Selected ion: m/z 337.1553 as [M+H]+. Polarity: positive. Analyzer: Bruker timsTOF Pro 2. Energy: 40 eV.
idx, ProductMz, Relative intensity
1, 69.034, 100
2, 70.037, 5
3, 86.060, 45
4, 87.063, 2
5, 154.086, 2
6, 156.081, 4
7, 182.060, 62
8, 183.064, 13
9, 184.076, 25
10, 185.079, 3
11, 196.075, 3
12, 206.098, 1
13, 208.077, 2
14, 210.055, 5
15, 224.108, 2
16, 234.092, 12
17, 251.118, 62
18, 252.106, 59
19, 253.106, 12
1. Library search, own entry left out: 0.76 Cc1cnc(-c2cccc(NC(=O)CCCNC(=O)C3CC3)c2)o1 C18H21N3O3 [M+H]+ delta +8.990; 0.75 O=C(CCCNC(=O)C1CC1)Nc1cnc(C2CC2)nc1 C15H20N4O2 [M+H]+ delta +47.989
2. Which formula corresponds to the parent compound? C20H20N2O3
3. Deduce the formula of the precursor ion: C20H21N2O3+
4. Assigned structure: C(=O)(CCCNC(=O)C1CC1)Nc1ccc2c(c1)oc1ccccc12
